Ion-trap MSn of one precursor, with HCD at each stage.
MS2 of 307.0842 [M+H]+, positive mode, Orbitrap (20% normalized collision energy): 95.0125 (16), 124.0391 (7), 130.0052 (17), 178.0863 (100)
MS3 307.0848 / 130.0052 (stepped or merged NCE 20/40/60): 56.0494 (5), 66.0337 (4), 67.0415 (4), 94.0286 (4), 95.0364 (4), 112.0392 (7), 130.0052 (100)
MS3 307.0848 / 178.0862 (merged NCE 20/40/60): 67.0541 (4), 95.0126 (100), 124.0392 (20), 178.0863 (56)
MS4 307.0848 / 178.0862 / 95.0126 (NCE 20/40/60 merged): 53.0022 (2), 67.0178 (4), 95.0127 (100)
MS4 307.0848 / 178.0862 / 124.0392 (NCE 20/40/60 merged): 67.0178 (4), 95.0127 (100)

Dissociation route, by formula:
C15H16ClN2O3+, minus C10H11NO2 gives C5H5ClNO+
C15H16ClN2O3+, minus C5H4ClNO gives C10H12NO2+, minus C5H9N gives C5H3O2+
C15H16ClN2O3+, minus C5H4ClNO gives C10H12NO2+, minus C4H6 gives C6H6NO2+
{"formula": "C15H15ClN2O3", "smiles": "O=C(c1ccco1)N1CCC(Oc2ccncc2Cl)CC1"}
